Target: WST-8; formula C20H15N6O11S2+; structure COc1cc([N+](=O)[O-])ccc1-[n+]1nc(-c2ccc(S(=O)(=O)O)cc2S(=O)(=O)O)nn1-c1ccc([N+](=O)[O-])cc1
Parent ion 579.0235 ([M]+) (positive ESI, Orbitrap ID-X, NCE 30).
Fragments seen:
    ion at 180.0403, 100
    ion at 94.0410, 89
    ion at 150.0296, 86
    ion at 140.0340, 34
    ion at 66.0461, 24
    ion at 92.0253, 23
    ion at 65.0383, 4
    ion at 121.0280, 4
    ion at 105.0330, 4
    ion at 78.0461, 3
    ion at 75.0226, 3
    ion at 77.0382, 3
